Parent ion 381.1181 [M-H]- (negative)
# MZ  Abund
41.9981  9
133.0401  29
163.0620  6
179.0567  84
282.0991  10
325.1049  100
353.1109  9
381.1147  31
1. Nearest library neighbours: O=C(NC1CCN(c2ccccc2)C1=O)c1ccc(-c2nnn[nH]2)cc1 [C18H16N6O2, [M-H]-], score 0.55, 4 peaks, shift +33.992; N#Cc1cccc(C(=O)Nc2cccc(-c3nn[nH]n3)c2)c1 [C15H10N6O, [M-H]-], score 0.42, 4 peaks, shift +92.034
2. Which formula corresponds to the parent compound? C15H14N10O3
3. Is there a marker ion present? 41.9981 = cyanate
4. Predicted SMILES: Cn1ccnc1C1(CNC(=O)c2ccc(-c3nn[nH]n3)cn2)NC(=O)NC1=O
5. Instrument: Orbitrap ID-X
6. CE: 20% (normalized)
